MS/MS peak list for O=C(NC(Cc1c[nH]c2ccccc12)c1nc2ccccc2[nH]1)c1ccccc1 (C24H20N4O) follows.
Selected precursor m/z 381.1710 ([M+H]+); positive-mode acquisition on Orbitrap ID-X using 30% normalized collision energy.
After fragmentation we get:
STRONG (> 30 %):
260.118
MEDIUM (5–30 %):
105.033,252.113,381.172
WEAK (≤ 5 %):
130.065,131.060,234.103
